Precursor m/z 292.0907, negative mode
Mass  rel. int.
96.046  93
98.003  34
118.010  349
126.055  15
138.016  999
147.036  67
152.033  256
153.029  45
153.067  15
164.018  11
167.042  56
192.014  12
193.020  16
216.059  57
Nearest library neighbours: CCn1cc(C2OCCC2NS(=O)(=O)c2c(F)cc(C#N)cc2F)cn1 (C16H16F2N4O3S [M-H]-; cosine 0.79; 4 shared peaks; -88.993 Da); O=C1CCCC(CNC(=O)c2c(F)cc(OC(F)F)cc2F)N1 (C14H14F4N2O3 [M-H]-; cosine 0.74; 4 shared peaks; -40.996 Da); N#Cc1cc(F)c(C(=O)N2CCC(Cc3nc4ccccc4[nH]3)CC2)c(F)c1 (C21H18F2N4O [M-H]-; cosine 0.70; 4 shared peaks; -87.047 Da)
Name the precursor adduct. [M-H]-
Anyone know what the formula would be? C14H13F2N3O2
Groups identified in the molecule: amide; lactam; nitrile; benzene ring; aryl fluoride
Compound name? N-[(4-cyano-3,5-difluorophenyl)methyl]-6-oxopiperidine-2-carboxamide
Canonical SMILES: N#Cc1c(F)cc(CNC(=O)C2CCCC(=O)N2)cc1F
Instrument: Bruker timsTOF Pro 2
Collision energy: 40 eV
Collision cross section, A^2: 166.3
